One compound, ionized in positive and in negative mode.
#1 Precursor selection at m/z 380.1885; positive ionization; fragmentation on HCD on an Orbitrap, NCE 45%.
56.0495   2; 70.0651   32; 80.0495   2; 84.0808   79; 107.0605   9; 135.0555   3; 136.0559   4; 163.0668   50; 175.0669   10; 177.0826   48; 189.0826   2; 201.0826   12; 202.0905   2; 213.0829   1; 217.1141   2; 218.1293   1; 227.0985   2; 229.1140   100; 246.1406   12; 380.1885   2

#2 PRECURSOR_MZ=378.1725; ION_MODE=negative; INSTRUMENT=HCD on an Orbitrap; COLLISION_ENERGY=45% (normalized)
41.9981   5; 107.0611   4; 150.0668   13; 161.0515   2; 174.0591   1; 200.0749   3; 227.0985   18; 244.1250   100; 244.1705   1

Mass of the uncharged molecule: 379.1812 from 380.1885 as [M+H]+, 379.1798 from 378.1725 as [M-H]-.
- Formula: C21H22FN5O
- Which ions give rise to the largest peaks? from the [M-H]- precursor, 244.1250 C14H15FN3-; 227.0985 C14H12FN2-; 150.0668 C7H8N3O-; 107.0611 C6H7N2-; 41.9981 CNO-
- Identify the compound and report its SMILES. O=C(CCc1cncnc1)N1CCCCC1c1ncc(-c2cccc(F)c2)[nH]1
- Annotated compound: 1-{2-[4-(3-fluorophenyl)-1H-imidazol-2-yl]piperidin-1-yl}-3-(pyrimidin-5-yl)propan-1-one
